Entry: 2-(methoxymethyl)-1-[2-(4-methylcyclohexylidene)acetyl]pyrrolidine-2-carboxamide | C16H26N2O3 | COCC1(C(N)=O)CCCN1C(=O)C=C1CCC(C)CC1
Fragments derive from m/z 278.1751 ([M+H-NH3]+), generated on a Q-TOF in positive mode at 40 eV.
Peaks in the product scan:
Product m/z,Intensity
137.0967,100.0
119.0859,7.1
114.0917,81.1
109.1017,55.1
95.0859,14.3
93.0699,37.7
91.0540,6.8
85.0648,2.1
82.0652,15.3
81.0697,19.2
81.0335,7.2
79.0546,3.9
77.0384,3.2
67.0541,27.1
